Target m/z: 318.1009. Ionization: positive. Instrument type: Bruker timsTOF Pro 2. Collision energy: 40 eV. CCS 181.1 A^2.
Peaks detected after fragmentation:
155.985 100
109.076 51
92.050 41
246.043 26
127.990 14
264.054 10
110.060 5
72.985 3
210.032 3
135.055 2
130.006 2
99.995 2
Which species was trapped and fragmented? [M+H]+. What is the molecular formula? C16H16ClN3O2. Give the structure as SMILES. Cc1ccnc(NC(=O)c2cnc(OCC3CC3)c(Cl)c2)c1.
